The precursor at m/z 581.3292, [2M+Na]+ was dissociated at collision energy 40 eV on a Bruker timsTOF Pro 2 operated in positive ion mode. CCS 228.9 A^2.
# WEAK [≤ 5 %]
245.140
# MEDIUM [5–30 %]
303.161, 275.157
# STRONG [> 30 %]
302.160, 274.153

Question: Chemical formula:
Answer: C13H21N5O2
Question: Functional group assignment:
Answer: amide; piperidine
Question: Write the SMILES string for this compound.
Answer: O=C(CC1CCCO1)N1CCCCC1Cc1nn[nH]n1
Question: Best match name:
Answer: 2-(oxolan-2-yl)-1-{2-[(2H-1,2,3,4-tetrazol-5-yl)methyl]piperidin-1-yl}ethan-1-one
